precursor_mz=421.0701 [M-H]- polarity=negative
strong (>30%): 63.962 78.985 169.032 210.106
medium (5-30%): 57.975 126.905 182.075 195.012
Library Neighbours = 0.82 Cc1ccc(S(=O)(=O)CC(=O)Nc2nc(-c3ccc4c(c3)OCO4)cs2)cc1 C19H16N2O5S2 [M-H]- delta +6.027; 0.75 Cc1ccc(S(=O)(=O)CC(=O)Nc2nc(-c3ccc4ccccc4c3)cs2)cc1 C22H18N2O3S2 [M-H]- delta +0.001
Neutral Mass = 422.0776
Formula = C18H23BrN4OS
Rdbe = 9
Smiles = C(Sc1nnc(C2CCCCC2)n1CC)C(=O)Nc1ccc(Br)cc1
Instrument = Orbitrap ID-X
Collision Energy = 60% (normalized)
